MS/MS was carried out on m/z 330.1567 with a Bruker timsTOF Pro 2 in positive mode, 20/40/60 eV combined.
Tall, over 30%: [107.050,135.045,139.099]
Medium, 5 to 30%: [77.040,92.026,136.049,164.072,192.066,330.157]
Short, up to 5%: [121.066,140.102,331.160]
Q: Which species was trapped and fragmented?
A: [M+H]+
Q: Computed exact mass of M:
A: 329.1488
Q: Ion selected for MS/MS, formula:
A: C16H20N5O3+
Q: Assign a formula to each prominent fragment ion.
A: 192.066 C10H10NO3+; 164.072 C9H10NO2+; 139.099 C6H11N4+; 135.045 C8H7O2+; 107.050 C7H7O+; 77.040 C6H5+
Q: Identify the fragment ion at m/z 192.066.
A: C10H10NO3+
Q: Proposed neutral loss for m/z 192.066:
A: C6H10N4
Q: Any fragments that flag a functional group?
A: 135.045 = methylenedioxybenzyl or methoxybenzoyl, 77.040 = phenyl
Q: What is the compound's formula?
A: C16H19N5O3
Q: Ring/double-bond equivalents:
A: 10
Q: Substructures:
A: amide, methoxy, benzene ring
Q: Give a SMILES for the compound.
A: COc1cccc(C(=O)NCC(=O)N2CCn3nc(C)nc3C2)c1
